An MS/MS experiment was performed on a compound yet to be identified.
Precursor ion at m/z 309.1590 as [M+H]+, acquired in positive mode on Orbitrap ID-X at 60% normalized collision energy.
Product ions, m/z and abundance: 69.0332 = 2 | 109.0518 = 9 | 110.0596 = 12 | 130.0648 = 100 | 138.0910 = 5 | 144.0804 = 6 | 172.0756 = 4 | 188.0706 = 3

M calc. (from [M+H]+): 309.1590 - 1.0073 = 308.1517 Da
13 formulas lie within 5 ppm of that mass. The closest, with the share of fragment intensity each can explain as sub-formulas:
C14H21ClN6 +0.3 ppm, 78%
C19H20N2O2 -2.4 ppm, 100%
C12H17FN8O +2.6 ppm, 98%
Record: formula C19H20N2O2; mass accuracy -2.4 ppm; RDBE 11; chosen by fragment support.
The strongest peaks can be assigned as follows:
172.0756 C11H10NO+, loss of C8H11NO
144.0804 C10H10N+, loss of C9H11NO2
138.0910 C8H12NO+, loss of C11H9NO
130.0648 C9H8N+, loss of C10H13NO2
110.0596 C6H8NO+, loss of C13H13NO
109.0518 C6H7NO+, loss of C13H14NO
Here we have N-(2-ETHOXYPHENYL)-3-(1H-INDOL-4-YL)PROPANAMIDE, C19H20N2O2, whose SMILES is CCOc1ccccc1NC(=O)CCc1cccc2[nH]ccc12.
